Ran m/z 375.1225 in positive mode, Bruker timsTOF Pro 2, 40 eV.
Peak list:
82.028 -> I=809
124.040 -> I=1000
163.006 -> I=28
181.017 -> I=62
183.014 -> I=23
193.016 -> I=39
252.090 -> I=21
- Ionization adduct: [M+H]+
- What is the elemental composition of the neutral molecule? C18H19ClN4O3
- SMILES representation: N(CCC)(Cc1nc2cc(Cl)ccc2c(=O)[nH]1)C(=O)c1c(C)noc1C
